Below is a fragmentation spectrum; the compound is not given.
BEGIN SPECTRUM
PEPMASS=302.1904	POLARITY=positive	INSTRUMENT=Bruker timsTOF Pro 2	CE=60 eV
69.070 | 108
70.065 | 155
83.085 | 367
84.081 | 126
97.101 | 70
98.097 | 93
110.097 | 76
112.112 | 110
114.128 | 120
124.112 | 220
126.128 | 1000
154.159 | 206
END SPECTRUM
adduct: [M+H]+
formula: C14H27N3O2S
smiles: C1(C)CC(C)CN(CC(C)NS(=O)(=O)CCCC#N)C1
